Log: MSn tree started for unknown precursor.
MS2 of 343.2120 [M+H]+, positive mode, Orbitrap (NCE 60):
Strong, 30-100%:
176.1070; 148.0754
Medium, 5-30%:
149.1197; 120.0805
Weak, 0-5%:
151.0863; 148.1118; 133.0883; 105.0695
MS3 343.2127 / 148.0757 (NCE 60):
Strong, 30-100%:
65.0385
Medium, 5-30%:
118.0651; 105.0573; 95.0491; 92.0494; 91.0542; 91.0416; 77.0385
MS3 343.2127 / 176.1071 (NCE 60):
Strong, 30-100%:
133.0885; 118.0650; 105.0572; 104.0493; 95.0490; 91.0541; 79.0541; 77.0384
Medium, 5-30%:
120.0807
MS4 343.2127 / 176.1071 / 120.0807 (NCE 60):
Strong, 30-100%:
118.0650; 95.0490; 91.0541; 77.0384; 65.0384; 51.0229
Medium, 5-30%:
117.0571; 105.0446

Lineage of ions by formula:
C19H27N4O2+, minus C10H17N3O gives C9H10NO+
C19H27N4O2+, minus C8H13N3O gives C11H14NO+, minus C3H4O gives C8H10N+
Q: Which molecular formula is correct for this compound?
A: C19H26N4O2
Q: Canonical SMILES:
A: CCN(CC)c1ccc(C(=O)N2CCC(c3cc(N)on3)CC2)cc1
Q: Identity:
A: 3-{1-[4-(DIETHYLAMINO)BENZOYL]PIPERIDIN-4-YL}-1,2-OXAZOL-5-AMINE
